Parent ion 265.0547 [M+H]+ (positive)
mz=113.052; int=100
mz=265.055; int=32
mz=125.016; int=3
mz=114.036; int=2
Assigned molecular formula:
C13H10ClFN2O
Give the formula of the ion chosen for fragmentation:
C13H11ClFN2O+
Identify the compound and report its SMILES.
O=C(Cc1ccc(Cl)cc1)Nc1ccncc1F
So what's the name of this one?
2-(4-chlorophenyl)-N-(3-fluoropyridin-4-yl)acetamide
Instrument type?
Bruker timsTOF Pro 2
Energy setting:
20 eV
Collision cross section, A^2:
160.7
